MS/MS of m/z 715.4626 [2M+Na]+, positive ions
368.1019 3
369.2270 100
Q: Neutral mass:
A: 346.2369
Q: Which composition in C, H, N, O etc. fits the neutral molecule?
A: C19H30N4O2
Q: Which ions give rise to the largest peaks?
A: 369.2270 C19H30N4NaO2+
Q: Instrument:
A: Bruker timsTOF Pro 2
Q: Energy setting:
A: 20 eV
Q: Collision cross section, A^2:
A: 262.2
